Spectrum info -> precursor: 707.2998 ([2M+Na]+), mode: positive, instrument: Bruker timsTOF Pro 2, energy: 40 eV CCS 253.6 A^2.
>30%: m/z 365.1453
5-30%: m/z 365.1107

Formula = C17H21F3N2O2
